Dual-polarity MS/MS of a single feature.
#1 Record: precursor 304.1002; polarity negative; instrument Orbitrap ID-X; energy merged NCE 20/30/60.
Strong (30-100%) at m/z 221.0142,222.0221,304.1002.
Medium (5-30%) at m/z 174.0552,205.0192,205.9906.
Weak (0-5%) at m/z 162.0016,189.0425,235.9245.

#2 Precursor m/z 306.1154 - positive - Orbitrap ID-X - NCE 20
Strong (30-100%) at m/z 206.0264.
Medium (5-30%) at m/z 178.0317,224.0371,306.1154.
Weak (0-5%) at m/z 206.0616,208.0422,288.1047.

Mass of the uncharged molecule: 305.1075 from 304.1002 as [M-H]-, 305.1081 from 306.1154 as [M+H]+.
{"formula": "C16H19NO3S", "fragments": "from the [M-H]- precursor, 222.0221 C10H8NO3S-, 221.0142 C10H7NO3S-, 205.9906 C9H4NO3S-, 205.0192 C10H7NO2S-, 174.0552 C10H8NO2-", "smiles": "Cn1c(=O)c([S+]([O-])C2CCCCC2)c(O)c2ccccc21"}
